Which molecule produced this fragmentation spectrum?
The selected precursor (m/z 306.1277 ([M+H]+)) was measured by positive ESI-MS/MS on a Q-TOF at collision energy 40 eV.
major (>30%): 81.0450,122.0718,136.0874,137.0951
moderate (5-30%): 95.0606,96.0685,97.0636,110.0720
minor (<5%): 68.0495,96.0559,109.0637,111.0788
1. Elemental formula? C15H19N3O2S
2. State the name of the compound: 3-cyclopropyl-5-{[4-(methoxymethyl)benzenesulfinyl]methyl}-4-methyl-4H-1,2,4-triazole
3. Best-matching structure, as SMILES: COCc1ccc(S(=O)Cc2nnc(C3CC3)n2C)cc1
